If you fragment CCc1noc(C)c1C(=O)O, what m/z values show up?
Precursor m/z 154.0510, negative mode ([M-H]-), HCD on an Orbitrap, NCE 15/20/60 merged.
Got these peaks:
+++ [30-100%]: 110.0609 [C6H8NO-] 82.0295 [C4H4NO-] | ++ [5-30%]: 65.9980 [C3NO-] 154.0507 [C7H8NO3-] 92.0503 [C6H6N-] 55.0185 40.0188
